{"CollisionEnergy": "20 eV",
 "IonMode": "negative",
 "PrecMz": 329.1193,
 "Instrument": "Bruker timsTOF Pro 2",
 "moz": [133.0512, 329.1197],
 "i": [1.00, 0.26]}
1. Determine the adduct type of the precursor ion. [M-H]-
2. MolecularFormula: C15H18N6OS
3. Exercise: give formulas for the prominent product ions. 133.0512 C6H5N4-
4. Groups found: urea; pyridine; thiazole
5. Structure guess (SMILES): CCC(C)(NC(=O)Nc1nnc2ccccn12)c1nc(C)cs1
